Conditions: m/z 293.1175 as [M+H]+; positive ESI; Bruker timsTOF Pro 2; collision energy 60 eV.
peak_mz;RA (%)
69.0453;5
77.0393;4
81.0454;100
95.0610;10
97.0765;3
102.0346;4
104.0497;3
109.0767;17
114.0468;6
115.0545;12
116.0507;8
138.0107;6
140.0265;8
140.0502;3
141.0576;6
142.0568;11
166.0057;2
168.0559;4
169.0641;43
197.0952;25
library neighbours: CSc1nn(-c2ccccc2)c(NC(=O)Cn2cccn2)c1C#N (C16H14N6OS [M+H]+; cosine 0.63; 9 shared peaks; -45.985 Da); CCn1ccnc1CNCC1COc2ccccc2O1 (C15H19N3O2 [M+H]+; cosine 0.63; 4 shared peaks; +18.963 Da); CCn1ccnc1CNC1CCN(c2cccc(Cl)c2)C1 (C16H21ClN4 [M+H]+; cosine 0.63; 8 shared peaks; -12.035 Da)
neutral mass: 292.1091
formula: C14H17ClN4O
smiles: CCn1nccc1CNc1cc(C(=O)NC)ccc1Cl
